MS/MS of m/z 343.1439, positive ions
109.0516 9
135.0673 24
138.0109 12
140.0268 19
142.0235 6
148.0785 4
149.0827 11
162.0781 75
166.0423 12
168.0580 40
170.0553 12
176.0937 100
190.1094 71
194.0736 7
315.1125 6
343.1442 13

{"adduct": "[M+H]+", "formula": "C17H19ClN6", "precursor_ion": "C17H20ClN6+", "smiles": "Cc1cc(N2CCCN(c3ccccc3Cl)CC2)n2ncnc2n1", "name": "1-(2-chlorophenyl)-4-{5-methyl-[1,2,4]triazolo[1,5-a]pyrimidin-7-yl}-1,4-diazepane", "instrument": "Bruker timsTOF Pro 2", "collision_energy": "40 eV", "ccs": "173.7"}
